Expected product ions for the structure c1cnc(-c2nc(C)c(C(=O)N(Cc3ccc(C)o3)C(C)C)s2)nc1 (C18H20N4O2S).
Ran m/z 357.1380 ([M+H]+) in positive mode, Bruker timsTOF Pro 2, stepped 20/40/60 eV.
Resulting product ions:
peak_mz|abundance|Ion
70.9954|4|
73.0111|4|
95.0498|27|C6H7O+
106.0407|10|
134.0724|3|
137.0177|3|
176.0284|8|C8H6N3S+
178.0441|69|C8H8N3S+
180.0410|4|
204.0233|20|C9H6N3OS+
221.0496|13|C9H9N4OS+
247.0653|3|C11H11N4OS+
261.0812|6|C12H13N4OS+
263.0966|53|C12H15N4OS+
265.0947|3|
357.1389|100|C18H21N4O2S+
Collision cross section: 182.0
